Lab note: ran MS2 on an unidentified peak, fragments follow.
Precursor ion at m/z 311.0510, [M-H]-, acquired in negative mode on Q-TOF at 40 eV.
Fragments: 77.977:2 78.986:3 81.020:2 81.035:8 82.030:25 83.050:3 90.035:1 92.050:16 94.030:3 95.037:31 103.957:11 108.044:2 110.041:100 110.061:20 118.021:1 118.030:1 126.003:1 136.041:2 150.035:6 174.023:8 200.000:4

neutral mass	312.0580
precursor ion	C13H12FN2O4S-
fragments	110.041 C6H5FN-, 95.037 C5H5NO-, 82.030 C4H4NO-
formula	C13H13FN2O4S
rdbe	8
groups	amide; benzene ring; aryl fluoride
smiles	Cc1cc(CS(=O)(=O)CC(=O)Nc2ccccc2F)no1
name	N-(2-fluorophenyl)-2-[(5-methyl-1,2-oxazol-3-yl)methanesulfonyl]acetamide
